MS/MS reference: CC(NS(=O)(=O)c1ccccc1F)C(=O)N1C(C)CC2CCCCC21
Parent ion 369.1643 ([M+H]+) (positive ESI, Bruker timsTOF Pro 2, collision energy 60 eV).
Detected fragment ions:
strong (>30%): 158.9916 [C6H4FO2S+] 95.0294 [C6H4F+] 81.0699 [C6H9+]
medium (5-30%): 123.0354 111.0242 79.0543 [C6H7+] 75.0229 [C6H3+]
Collision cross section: 181.9
